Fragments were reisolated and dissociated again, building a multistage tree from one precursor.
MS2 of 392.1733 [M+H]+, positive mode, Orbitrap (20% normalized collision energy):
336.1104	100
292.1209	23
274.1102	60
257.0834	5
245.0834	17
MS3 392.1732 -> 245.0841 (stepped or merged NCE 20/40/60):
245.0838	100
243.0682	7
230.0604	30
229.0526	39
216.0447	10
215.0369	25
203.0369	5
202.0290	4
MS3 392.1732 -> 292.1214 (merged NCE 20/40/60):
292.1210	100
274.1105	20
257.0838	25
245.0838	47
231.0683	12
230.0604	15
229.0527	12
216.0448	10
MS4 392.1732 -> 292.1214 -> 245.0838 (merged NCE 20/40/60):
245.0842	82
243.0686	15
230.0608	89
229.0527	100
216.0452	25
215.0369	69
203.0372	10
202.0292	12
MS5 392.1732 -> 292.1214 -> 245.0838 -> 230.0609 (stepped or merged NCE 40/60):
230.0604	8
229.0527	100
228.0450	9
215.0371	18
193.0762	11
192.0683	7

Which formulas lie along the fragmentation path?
C20H27ClN3O3+ -(C6H13NO3)-> C14H14ClN2+
C20H27ClN3O3+ -(C5H8O2)-> C15H19ClN3O+ -(CH5NO)-> C14H14ClN2+ -(CH3)-> C13H11ClN2+
Formula: C20H26ClN3O3
Smiles: CC(C)(C)OC(=O)N1CCC(C(C)(O)c2ccc3cnc(Cl)cc3n2)CC1
